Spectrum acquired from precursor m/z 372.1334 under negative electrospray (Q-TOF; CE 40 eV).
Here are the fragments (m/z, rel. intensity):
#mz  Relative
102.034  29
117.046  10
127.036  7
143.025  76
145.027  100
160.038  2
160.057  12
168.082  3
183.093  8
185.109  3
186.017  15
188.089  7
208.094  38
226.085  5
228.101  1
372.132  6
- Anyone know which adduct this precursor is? [M-H]-
- Which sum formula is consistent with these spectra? C20H18F3N3O
- Structural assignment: N#Cc1ccc(NC(=O)N2CCCCC2c2cccc(C(F)(F)F)c2)cc1
- Name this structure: N-(4-cyanophenyl)-2-[3-(trifluoromethyl)phenyl]piperidine-1-carboxamide
